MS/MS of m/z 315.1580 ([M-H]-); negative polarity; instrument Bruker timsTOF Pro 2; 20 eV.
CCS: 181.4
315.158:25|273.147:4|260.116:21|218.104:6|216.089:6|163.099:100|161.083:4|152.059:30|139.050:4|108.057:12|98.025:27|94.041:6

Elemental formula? C15H20N6O2
Product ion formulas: 163.099 C8H11N4-, 108.057 C5H6N3-, 94.041 C4H4N3-
Write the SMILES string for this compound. CCc1noc(C)c1NC(=O)N1CCN(c2ncccn2)CC1
Which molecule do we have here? N-(3-ethyl-5-methyl-1,2-oxazol-4-yl)-4-(pyrimidin-2-yl)piperazine-1-carboxamide
